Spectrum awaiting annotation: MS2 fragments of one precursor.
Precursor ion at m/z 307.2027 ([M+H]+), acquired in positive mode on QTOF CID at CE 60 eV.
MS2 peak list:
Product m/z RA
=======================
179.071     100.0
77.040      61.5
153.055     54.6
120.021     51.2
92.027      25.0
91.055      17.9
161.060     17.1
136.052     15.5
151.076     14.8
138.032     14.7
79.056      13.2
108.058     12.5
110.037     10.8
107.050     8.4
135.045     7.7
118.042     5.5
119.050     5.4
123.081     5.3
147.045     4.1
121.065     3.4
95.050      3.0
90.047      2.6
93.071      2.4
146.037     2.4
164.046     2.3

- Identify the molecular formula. C17H26N2O3
- Substructure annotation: methoxy, secondary amine, tertiary amine, benzene ring, piperidine
- Proposed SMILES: COc1cc(CNCC2CCCN(C)C2)cc2c1OCCO2
